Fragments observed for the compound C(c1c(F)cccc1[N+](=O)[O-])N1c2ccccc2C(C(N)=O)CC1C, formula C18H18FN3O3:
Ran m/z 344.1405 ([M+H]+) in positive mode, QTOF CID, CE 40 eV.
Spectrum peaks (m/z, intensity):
intense, 30-100% | 146.097
moderate, 5-30% | 190.111 145.089 144.081 130.066
faint, 0-5% | 299.120 282.116 252.118 175.088 154.031
CCS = 170.1
